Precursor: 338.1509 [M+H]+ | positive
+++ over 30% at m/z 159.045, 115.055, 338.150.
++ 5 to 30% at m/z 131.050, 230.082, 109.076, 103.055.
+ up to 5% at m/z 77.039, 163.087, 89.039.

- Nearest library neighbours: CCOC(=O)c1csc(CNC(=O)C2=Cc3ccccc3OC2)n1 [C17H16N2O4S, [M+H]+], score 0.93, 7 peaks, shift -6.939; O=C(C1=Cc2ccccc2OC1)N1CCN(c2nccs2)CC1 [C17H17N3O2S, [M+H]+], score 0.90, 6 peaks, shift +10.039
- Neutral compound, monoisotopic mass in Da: 337.1426
- Possible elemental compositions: C11H21ClFN7O2 (+2.1 ppm), C19H19N3O3 (+2.9 ppm), C17H16FN7 (-4.4 ppm), C9H20ClF4N7 (+9.3 ppm); 49 CHNOPSFCl formulas within 10 ppm
- From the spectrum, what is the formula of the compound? C19H19N3O3
- What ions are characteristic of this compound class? 77.039 = phenyl
- Proposed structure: c12ccccc1C=C(C(=O)NCCC(=O)NCc1ccncc1)CO2
- Molecule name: 3-[(2H-chromen-3-yl)formamido]-N-[(pyridin-4-yl)methyl]propanamide
- Which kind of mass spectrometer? Bruker timsTOF Pro 2
- Which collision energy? stepped 20/40/60 eV
- CCS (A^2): 169.6
